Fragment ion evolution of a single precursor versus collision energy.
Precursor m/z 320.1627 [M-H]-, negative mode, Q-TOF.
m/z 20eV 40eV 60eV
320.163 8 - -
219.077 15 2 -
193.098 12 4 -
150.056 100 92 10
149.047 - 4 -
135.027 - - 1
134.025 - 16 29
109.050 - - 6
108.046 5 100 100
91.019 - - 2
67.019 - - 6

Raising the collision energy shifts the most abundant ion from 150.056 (C8H8NO2-) to 108.046 (C6H6NO-).
FRAGMENTS	219.077 C11H11N2O3-; 193.098 C10H13N2O2-; 150.056 C8H8NO2-; 134.025 C7H4NO2-; 108.046 C6H6NO-
FORMULA	C16H23N3O4
SMILES	c1ccc(NC(C)=O)cc1OCCNC(=O)NC1CCOCC1
